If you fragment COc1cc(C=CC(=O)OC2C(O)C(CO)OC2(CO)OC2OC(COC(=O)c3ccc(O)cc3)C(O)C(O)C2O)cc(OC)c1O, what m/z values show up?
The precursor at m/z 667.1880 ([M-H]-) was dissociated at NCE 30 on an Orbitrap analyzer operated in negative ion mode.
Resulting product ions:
peakList <- data.frame(mass_to_charge = c(137.0246, 190.0275, 191.0352, 205.0507, 223.0614, 239.0564, 281.0669, 299.0776, 367.1037, 461.1309),
  intensity = c(14, 3, 6, 100, 4, 4, 2, 2, 3, 7))
